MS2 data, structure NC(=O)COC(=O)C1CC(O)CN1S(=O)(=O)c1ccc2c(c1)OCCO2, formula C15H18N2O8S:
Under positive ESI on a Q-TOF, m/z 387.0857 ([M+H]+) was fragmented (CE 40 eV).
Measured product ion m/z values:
[68.0497,2 C4H6N+; 86.0604,3 C4H8NO+; 107.0127,9 C6H3O2+; 135.0446,100 C8H7O2+; 151.0395,22; 163.0504,8; 171.0774,3 C7H11N2O3+; 199.0066,95 C8H7O4S+; 201.0048,6; 284.0588,8 C12H14NO5S+]
CCS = 183.6
